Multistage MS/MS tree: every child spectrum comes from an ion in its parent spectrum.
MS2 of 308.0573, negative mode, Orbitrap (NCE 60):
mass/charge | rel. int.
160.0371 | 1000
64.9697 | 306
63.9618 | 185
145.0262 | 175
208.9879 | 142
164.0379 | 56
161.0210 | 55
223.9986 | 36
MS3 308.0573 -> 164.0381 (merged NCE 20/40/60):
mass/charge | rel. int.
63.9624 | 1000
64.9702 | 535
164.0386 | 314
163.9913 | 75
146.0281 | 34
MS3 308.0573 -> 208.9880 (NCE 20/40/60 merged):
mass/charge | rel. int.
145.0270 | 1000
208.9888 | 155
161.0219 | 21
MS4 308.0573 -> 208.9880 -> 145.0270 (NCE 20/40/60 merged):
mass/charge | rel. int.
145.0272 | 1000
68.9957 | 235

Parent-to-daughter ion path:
C12H13F3NO3S- -(C7H3F3)-> C5H10NO3S-
{"adduct": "[M-H]-", "formula": "C12H14F3NO3S", "smiles": "O=S(=O)(NCC1CCCO1)c1cccc(C(F)(F)F)c1", "name": "N-(oxolan-2-ylmethyl)-3-(trifluoromethyl)benzenesulfonamide"}
